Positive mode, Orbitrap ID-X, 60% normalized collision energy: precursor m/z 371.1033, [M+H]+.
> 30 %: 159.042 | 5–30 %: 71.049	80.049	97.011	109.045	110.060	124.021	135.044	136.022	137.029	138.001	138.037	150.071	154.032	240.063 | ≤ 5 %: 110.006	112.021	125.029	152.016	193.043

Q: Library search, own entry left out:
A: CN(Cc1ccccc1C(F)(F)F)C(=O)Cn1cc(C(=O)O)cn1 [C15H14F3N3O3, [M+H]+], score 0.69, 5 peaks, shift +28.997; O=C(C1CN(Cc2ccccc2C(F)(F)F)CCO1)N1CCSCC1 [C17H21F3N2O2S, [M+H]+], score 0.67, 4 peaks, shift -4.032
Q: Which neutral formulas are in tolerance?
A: C17H17F3N2O2S (-0.7 ppm), C12H20F5O5P (-2.2 ppm), C11H23Cl2F3N4S (-3.3 ppm), C16H16F2N2O6 (-4.4 ppm), C20H11FN6O (-4.9 ppm); 68 CHNOPSFCl formulas within 5 ppm
Q: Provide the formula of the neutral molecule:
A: C17H17F3N2O2S
Q: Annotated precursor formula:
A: C17H18F3N2O2S+
Q: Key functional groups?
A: amide; benzene ring; thiazole; trifluoromethyl
Q: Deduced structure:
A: CN(Cc1ccccc1C(F)(F)F)C(=O)c1cnc(C2CCCO2)s1
